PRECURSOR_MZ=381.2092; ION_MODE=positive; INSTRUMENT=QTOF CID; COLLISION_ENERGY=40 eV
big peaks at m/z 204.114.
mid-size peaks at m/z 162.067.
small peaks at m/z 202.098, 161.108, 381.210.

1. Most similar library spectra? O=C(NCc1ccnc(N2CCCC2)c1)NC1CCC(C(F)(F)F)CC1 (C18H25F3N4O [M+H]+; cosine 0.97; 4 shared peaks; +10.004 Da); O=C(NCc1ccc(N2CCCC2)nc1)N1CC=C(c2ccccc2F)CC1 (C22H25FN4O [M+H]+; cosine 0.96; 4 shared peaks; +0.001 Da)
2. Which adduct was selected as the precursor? [M+H]+
3. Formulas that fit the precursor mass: C22H25FN4O (+1.8 ppm), C18H33FO5S (-3.6 ppm), C23H34Cl2 (-4.8 ppm), C20H35Cl2FO (-7.8 ppm), C18H36O4S2 (-9.4 ppm); 58 CHNOPSFCl formulas within 10 ppm
4. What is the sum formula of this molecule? C22H25FN4O
5. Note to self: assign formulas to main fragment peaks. 204.114 C11H14N3O+; 202.098 C11H12N3O+; 162.067 C8H8N3O+
6. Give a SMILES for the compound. O=C(NCc1ccc(N2CCCC2)nc1)N1CC=C(c2ccc(F)cc2)CC1
